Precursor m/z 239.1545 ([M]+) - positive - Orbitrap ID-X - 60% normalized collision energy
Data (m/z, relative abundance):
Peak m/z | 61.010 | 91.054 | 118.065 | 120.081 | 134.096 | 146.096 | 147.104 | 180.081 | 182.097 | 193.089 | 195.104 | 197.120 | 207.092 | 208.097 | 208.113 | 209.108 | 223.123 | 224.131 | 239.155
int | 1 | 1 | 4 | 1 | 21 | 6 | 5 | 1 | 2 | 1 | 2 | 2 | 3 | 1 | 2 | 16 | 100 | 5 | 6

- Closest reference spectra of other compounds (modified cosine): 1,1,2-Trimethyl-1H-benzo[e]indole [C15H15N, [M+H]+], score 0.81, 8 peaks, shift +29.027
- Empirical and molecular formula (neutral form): C16H19N2+
- Give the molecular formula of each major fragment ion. 223.123 C15H15N2+; 209.108 C14H13N2+; 134.096 C9H12N+
- Identify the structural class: Styrenes
- Deduced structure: CN(C)c1ccc(C=Cc2cccc[n+]2C)cc1
- What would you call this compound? N,N-dimethyl-4-[2-(1-methylpyridin-1-ium-2-yl)ethenyl]aniline
